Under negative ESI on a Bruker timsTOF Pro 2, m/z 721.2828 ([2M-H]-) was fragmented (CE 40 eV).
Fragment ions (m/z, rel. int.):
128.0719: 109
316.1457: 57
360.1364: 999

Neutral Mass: 361.1438
Precursor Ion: C36H39F2N6O8-
Fragments: 360.1364 C18H19FN3O4-; 128.0719 C6H10NO2-
Formula: C18H20FN3O4
Rdbe: 10
Groups: carboxylic acid, amide, benzene ring, piperidine, aryl fluoride
Smiles: Cc1ccc(-c2noc(CCC(=O)N3CCCC(C(=O)O)C3)n2)cc1F
